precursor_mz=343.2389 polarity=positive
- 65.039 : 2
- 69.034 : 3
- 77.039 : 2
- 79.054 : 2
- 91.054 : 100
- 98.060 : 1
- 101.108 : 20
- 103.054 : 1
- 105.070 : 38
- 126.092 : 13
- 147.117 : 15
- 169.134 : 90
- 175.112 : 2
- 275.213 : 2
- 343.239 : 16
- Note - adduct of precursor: [M+H]+
- Neutral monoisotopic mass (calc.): 342.2307
- What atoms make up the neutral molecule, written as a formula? C21H30N2O2
- Give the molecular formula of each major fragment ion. 169.134 C9H17N2O+; 105.070 C8H9+; 91.054 C7H7+
- Structural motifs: amide; benzene ring
- Putative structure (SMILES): N1(C(=O)C(Cc2ccccc2)C(C)C)CCCN(C(=O)C2CC2)CC1
- Which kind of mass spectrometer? Bruker timsTOF Pro 2
- Collision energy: stepped 20/40/60 eV
- Collision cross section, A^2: 177.0
